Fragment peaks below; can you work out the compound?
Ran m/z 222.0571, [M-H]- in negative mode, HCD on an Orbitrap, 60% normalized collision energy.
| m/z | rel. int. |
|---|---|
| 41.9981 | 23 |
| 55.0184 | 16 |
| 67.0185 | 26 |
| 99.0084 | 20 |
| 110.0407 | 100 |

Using [M-H]-, the arithmetic 222.0571 + 1.0073 gives 223.0644 Da for M.
Searched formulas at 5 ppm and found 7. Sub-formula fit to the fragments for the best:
C11H10FNO3 -0.4 ppm, 100%
C9H12F3NS +0.5 ppm, 65%
C6H11ClFN5O +3.4 ppm, 89%
C5H11FN5O2P +4.2 ppm, 35%
C14H9NO2 +4.7 ppm, 35%
Annotation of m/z 99.0084 as C4H3O3- requires C11H10FNO3; C6H11ClFN5O cannot supply it.
Given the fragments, C11H10FNO3 is the most plausible formula (-0.4 ppm; RDBE 7).
How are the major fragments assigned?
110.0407 C6H5FN-, loss of C5H4O3
99.0084 C4H3O3-, loss of C7H6FN
67.0185 C4H3O-, loss of C7H6FNO2
55.0184 C3H3O-, loss of C8H6FNO2
41.9981 CNO-, loss of C10H9FO2; cyanate
Taken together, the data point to O=C(O)C1CC(=O)N(c2ccc(F)cc2)C1 (C11H10FNO3).
